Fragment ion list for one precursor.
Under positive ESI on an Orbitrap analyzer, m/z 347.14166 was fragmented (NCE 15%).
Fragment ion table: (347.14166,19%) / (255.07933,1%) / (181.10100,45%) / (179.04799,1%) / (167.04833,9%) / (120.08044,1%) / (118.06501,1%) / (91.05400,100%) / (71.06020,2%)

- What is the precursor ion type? [M+H]+
- Identify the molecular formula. C18H22N2O3S
- Tentative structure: CN(Cc1ccccc1)C(=O)CN(Cc1ccccc1)S(C)(=O)=O
